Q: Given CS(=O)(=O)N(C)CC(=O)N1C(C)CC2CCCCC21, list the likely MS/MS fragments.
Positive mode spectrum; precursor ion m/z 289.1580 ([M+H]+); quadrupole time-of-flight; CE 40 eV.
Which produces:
122.0279 [100] | 81.0703 [43] | 168.1393 [21] | 140.1442 [12] | 123.1178 [11] | 67.0546 [7] | 79.0545 [6] | 124.0245 [6] | 211.1814 [2]
